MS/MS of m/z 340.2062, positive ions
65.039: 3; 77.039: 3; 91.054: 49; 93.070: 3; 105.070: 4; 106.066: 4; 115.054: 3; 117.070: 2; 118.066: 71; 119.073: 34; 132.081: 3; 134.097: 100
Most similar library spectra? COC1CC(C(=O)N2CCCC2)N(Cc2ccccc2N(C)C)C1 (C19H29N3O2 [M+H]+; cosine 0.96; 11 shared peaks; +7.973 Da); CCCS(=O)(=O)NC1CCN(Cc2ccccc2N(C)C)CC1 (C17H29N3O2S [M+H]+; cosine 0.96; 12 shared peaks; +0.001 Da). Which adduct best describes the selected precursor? [M+H]+. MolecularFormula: C17H29N3O2S. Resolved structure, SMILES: CN(C)c1ccccc1CN1CCCCC1CCNS(C)(=O)=O. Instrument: Bruker timsTOF Pro 2. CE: 60 eV. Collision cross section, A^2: 175.2.
